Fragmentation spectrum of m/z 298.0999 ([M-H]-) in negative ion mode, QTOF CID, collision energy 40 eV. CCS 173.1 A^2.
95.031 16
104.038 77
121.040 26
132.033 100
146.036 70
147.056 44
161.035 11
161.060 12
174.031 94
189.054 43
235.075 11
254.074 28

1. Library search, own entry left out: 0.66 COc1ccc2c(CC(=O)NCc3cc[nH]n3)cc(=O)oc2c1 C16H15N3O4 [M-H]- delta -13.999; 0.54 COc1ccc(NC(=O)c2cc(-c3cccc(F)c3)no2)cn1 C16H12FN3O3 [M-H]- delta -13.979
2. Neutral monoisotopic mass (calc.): 299.1070
3. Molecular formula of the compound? C16H14FN3O2
4. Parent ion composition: C16H13FN3O2-
5. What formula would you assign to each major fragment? 174.031 C8H4N3O2-, 132.033 C7H4N2O-, 104.038 C6H4N2-
6. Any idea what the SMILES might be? Cn1cc(C(=O)NCc2cccc(F)c2)c(-c2ccoc2)n1
